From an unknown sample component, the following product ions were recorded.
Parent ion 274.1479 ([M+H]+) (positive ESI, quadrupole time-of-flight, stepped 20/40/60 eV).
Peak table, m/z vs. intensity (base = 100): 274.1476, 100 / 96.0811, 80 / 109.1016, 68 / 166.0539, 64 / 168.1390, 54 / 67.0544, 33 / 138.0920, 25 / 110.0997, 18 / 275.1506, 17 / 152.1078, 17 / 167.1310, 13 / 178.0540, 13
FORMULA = C13H23NO3S
RDBE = 3
GROUPS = amide; piperidine
SMILES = CC(C)S(=O)(=O)CC(=O)N1CCCC2CCCC21
